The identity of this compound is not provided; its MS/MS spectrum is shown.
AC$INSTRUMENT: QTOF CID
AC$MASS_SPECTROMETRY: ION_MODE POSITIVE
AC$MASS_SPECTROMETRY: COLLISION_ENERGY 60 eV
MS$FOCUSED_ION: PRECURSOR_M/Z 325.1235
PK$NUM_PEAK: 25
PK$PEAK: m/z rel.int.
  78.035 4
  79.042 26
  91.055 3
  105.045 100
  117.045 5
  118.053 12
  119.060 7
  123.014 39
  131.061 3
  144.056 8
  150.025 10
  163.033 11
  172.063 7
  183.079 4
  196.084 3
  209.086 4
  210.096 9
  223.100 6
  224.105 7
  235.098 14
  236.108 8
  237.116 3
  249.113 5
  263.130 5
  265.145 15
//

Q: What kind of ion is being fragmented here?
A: [M+H]+
Q: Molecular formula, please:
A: C16H16N6S
Q: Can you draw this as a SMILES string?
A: c1cc(-c2nnc(Sc3ncnc4c3CCCCC4)[nH]2)ccn1
Q: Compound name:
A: 4-(5-{5H,6H,7H,8H,9H-cyclohepta[d]pyrimidin-4-ylsulfanyl}-4H-1,2,4-triazol-3-yl)pyridine
